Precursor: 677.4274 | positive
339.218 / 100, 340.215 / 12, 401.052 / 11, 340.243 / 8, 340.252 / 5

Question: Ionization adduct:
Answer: [2M+H]+
Question: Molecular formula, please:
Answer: C20H26N4O
Question: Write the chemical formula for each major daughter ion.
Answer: 339.218 C20H27N4O+
Question: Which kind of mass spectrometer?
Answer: Bruker timsTOF Pro 2
Question: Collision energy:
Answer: 20 eV
Question: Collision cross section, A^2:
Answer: 258.3
